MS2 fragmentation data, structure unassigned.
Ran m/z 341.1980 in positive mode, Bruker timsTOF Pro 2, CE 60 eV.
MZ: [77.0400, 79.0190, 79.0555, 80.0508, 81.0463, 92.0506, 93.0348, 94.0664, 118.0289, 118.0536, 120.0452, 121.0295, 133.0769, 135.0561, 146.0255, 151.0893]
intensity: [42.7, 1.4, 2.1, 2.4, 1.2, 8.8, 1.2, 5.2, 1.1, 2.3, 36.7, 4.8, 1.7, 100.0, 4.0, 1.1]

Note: [M+H]+ assumed; M = 341.1980 - 1.0073 = 340.1907 Da.
We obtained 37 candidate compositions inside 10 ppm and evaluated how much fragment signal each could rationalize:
C12H24N10S +0.3 ppm, 100%
C16H25FN4O3 -1.0 ppm, 98%
C19H24N4O2 +2.3 ppm, 100%
C14H25ClN8 +4.9 ppm, 100%
C12H21FN10O +6.9 ppm, 100%
Explained-intensity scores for C19H24N4O2 and C12H24N10S are indistinguishable; the molecular formula is C19H24N4O2 (+2.3 ppm, RDBE 10).
Assigned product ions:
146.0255 C8H4NO2+, loss of C11H21N3
135.0561 C7H7N2O+, loss of C12H18N2O
120.0452 C7H6NO+, loss of C12H19N3O
94.0664 C6H8N+, loss of C13H17N3O2
92.0506 C6H6N+, loss of C13H19N3O2
77.0400 C6H5+, loss of C13H20N4O2; phenyl
Give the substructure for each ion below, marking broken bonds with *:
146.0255 *C(=O)Nc1ccc(C(*)=O)cc1
94.0664 *Nc1ccc(*)cc1
92.0506 *Nc1ccc(*)cc1
77.0400 *c1ccc(*)cc1
What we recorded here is 1-tert-butyl-5-cyclopropyl-N-[4-(methylcarbamoyl)phenyl]-1H-pyrazole-3-carboxamide, with formula C19H24N4O2 and SMILES CNC(=O)c1ccc(NC(=O)c2cc(C3CC3)n(C(C)(C)C)n2)cc1.
